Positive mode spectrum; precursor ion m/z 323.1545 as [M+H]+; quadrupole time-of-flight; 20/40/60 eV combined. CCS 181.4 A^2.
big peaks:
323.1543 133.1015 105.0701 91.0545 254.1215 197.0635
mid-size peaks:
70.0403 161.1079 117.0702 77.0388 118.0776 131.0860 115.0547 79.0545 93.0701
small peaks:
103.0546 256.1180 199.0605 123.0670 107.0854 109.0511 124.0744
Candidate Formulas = C12H23FN4O3S (-0.8 ppm), C15H22N4O2S (+2.7 ppm), C19H24ClFO (-8.5 ppm), C12H18N8O3 (-9.2 ppm), C12H23F5N2S (-9.3 ppm); 39 CHNOPSFCl formulas within 10 ppm
Formula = C15H22N4O2S
Precursor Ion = C15H23N4O2S+
Fragments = 254.1215 C13H20NO2S+, 197.0635 C10H13O2S+, 133.1015 C10H13+, 117.0702 C9H9+, 70.0403 C2H4N3+
Diagnostic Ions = 77.0388 = phenyl
Groups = sulfonamide, benzene ring
Smiles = O=S(=O)(NC(C)Cn1cncn1)c1ccc(C(C)(C)C)cc1
Name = 4-tert-butyl-N-[1-(1H-1,2,4-triazol-1-yl)propan-2-yl]benzene-1-sulfonamide
